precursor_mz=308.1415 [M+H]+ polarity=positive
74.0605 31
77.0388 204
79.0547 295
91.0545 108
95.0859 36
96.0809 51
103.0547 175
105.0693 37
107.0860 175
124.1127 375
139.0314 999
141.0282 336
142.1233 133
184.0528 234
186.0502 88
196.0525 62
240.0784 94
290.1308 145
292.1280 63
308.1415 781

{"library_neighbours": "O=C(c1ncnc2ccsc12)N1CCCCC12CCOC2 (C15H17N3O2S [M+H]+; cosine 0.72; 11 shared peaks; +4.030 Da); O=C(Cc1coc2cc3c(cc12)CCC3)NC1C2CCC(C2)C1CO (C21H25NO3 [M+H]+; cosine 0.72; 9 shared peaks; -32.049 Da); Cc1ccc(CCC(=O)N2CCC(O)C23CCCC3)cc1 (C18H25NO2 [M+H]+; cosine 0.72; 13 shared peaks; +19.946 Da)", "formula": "C17H22ClNO2", "precursor_ion": "C17H23ClNO2+", "fragments": "290.1308 C17H21ClNO+, 184.0528 C9H11ClNO+, 139.0314 C8H8Cl+, 124.1127 C8H14N+, 107.0860 C8H11+, 103.0547 C8H7+, 79.0547 C6H7+, 77.0388 C6H5+", "diagnostic_ions": "91.0545 = benzyl/tropylium, 77.0388 = phenyl", "smiles": "Cc1cccc(CC(=O)N2CCC(O)CC23CCC3)c1Cl", "instrument": "Bruker timsTOF Pro 2", "collision_energy": "20/40/60 eV combined", "ccs": "169.0"}
